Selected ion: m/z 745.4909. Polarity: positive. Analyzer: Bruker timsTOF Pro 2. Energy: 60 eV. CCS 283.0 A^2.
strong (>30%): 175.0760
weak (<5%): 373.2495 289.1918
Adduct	[2M+H]+
Formula	C22H32N2O3
Fragments	175.0760 C11H11O2+
Smiles	CC1CN(C(=O)C(C)(C)C)CC(C)N1C(=O)c1cccc2c1OCC2(C)C
